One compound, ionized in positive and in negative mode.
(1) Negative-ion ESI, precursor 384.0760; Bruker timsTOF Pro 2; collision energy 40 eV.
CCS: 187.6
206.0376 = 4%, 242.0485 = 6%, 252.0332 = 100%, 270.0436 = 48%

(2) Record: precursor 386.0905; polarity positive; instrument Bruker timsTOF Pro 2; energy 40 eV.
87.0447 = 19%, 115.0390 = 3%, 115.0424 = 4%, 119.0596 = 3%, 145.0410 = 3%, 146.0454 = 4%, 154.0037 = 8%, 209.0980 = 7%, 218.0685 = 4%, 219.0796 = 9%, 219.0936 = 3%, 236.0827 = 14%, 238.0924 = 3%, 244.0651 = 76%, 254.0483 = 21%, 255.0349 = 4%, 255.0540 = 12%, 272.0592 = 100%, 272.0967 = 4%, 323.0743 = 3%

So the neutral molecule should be 385.0833 from 384.0760 as [M-H]-, 385.0832 from 386.0905 as [M+H]+.
Formula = C19H16ClN3O4
Fragments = from the [M+H]+ precursor, 272.0592 C14H11ClN3O+; 254.0483 C14H9ClN3+; 244.0651 C13H11ClN3+; 236.0827 C14H10N3O+; 87.0447 C4H7O2+
Smiles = O=C(O)CCCC(=O)Nc1cc(Cl)ccc1-c1nc2ccccc2nc1O
